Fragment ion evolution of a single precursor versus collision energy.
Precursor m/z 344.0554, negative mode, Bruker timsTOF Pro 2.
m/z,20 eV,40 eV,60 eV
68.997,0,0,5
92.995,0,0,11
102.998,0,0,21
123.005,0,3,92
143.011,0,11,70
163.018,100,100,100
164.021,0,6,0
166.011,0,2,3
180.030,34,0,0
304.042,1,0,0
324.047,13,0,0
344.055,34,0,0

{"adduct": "[M-H]-", "fragments": "324.047 C15H9F3NO4-; 180.030 C8H6NO4-; 163.018 C7H3F4-; 143.011 C7H2F3-; 123.005 C7HF2-", "formula": "C15H11F4NO4", "smiles": "COC(=O)c1ccc(CNC(=O)c2ccc(F)cc2C(F)(F)F)o1", "name": "methyl 5-({[4-fluoro-2-(trifluoromethyl)phenyl]formamido}methyl)furan-2-carboxylate"}
